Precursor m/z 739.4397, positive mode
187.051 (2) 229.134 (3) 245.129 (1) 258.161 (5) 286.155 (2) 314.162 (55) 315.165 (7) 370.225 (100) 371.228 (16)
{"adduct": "[2M+H]+", "formula": "C20H27N5O2", "fragments": "370.225 C20H28N5O2+; 314.162 C16H20N5O2+; 229.134 C14H17N2O+", "name": "N-[4-(azepane-1-carbonyl)phenyl]-1-tert-butyl-1H-1,2,3-triazole-4-carboxamide", "smiles": "CC(C)(C)n1cc(C(=O)Nc2ccc(C(=O)N3CCCCCC3)cc2)nn1", "instrument": "Bruker timsTOF Pro 2", "collision_energy": "20/40/60 eV combined", "ccs": "292.2"}
